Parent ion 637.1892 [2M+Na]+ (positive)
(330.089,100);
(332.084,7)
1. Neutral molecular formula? C14H17N3O3S
2. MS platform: Bruker timsTOF Pro 2
3. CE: 40 eV
4. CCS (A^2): 245.0
